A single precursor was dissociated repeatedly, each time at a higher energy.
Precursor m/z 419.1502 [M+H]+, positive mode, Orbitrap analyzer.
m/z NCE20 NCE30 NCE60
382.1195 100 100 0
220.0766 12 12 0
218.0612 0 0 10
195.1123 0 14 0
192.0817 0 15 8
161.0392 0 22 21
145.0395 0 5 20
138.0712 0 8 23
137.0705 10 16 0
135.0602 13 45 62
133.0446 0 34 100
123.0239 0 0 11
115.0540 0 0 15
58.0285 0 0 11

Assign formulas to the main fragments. 192.0817 C11H11FNO+, 161.0392 C10H6FO+, 145.0395 C8H5N2O+, 138.0712 C8H9FN+, 135.0602 C9H8F+, 133.0446 C9H6F+, 115.0540 C9H7+, 58.0285 C2H4NO+. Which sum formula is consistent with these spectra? C23H19FN4O3. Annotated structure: c1cc(C(=O)NCC#C)cc(-c2noc(C3CC(=O)N(C)C3c3ccc(F)cc3)n2)c1.
